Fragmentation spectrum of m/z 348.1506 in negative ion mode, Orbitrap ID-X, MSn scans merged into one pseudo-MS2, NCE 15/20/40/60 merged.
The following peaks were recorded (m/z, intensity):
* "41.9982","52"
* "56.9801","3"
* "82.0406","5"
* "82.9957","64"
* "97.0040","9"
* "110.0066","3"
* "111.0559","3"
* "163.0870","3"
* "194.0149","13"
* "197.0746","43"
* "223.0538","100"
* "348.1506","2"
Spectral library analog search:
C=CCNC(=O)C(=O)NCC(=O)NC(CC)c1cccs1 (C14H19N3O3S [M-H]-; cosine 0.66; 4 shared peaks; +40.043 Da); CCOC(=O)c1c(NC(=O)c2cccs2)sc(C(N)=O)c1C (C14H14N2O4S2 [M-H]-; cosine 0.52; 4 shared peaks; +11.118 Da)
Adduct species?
[M-H]-
Candidate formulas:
C24H19N3 (-0.1 ppm), C11H26F3N5S2 (-0.8 ppm), C17H29Cl2NO2 (+1.0 ppm), C16H23N5O2S (+1.8 ppm); 25 CHNOPSFCl formulas within 5 ppm
From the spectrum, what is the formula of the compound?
C16H23N5O2S
Fragmentation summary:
223.0538 C10H11N2O2S-; 82.9957 C4H3S-; 41.9982 CNO-
Motif-indicating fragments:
41.9982 = cyanate
What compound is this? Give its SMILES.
CCCn1nccc1NC(=O)NC(CC)C(=O)NCc1cccs1
